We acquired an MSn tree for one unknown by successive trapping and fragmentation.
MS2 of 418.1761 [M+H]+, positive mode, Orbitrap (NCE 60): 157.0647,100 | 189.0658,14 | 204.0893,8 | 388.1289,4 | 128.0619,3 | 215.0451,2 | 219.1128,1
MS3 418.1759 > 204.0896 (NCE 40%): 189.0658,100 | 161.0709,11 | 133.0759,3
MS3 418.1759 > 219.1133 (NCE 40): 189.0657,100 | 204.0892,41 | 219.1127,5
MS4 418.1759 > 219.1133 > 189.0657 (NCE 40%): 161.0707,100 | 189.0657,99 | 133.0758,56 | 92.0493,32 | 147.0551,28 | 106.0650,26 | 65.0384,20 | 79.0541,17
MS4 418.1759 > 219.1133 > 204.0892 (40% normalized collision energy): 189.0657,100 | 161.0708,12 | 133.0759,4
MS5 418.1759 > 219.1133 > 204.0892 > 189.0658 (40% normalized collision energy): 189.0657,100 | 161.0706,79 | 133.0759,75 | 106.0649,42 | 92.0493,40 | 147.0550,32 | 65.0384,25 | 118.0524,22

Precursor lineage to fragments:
C24H24N3O4+ -(C13H12NO2)-> C11H12N2O2+
C24H24N3O4+ -(C12H9NO2)-> C12H15N2O2+ -(C2H6)-> C10H9N2O2+
C24H24N3O4+ -(C12H9NO2)-> C12H15N2O2+ -(CH3)-> C11H12N2O2+ -(CH3)-> C10H9N2O2+
- Composition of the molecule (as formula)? C24H23N3O4
- Please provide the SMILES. COc1ccc(OC)c(-c2cc(C(=O)NCc3ccc(-c4ccoc4)cc3)n(C)n2)c1
